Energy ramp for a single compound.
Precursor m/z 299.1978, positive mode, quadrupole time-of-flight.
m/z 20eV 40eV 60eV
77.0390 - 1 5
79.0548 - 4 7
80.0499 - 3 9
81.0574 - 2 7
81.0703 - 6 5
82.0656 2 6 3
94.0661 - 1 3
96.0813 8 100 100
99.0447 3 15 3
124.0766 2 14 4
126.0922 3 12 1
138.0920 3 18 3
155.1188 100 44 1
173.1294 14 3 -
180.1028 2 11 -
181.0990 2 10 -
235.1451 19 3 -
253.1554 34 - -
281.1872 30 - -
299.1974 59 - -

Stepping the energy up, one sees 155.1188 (C8H15N2O+) lose its lead to 96.0813 (C6H10N+).
1. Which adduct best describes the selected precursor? [M+H]+
2. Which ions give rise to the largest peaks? 281.1872 C15H25N2O3+; 253.1554 C13H21N2O3+; 235.1451 C13H19N2O2+; 180.1028 C10H14NO2+; 173.1294 C8H17N2O2+; 155.1188 C8H15N2O+; 138.0920 C8H12NO+; 126.0922 C7H12NO+
3. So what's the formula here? C15H26N2O4
4. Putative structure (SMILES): CCOC1CC(C(=O)N2CCCC(O)(CC(=O)NC)C2)C1
5. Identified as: 2-[1-(3-ethoxycyclobutanecarbonyl)-3-hydroxypiperidin-3-yl]-N-methylacetamide
